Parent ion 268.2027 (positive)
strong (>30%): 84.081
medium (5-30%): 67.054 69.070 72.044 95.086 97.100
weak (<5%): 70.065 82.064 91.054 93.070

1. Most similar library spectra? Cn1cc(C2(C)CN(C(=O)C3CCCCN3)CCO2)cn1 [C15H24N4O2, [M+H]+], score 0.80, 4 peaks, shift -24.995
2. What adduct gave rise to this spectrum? [M+H]+
3. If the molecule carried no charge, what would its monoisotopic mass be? 267.1947
4. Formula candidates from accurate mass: C11H26FN3O3 (-1.5 ppm), C14H25N3O2 (+2.8 ppm), C7H22FN9O (+8.6 ppm); 5 CHNOPSFCl formulas within 10 ppm
5. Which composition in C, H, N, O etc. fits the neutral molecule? C14H25N3O2
6. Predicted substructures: amide, imide, tertiary amine, urea
7. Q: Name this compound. {3-[(cyclohexylmethyl)(prop-2-en-1-yl)amino]propanoyl}urea
8. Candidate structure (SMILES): C=CCN(CCC(=O)NC(N)=O)CC1CCCCC1
9. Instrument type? Bruker timsTOF Pro 2
10. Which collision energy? 60 eV
11. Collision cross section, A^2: 166.5
